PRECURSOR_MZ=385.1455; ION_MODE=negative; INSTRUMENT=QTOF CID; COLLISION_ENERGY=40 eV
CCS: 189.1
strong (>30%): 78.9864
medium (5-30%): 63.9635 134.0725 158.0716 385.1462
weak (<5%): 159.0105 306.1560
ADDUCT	[M-H]-
NEUTRAL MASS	386.1525
PRECURSOR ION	C18H21N6O2S-
FRAGMENTS	134.0725 C7H8N3-, 78.9864 CH3O2S-, 63.9635 O2S-
FORMULA	C18H22N6O2S
RDBE	11
GROUPS	aniline nitrogen; sulfonamide; benzene ring; piperidine; pyrazole; pyrimidine
SMILES	C1CC(c2n[nH]cc2NS(C)(=O)=O)CN(c2ncnc3ccc(C)cc23)C1
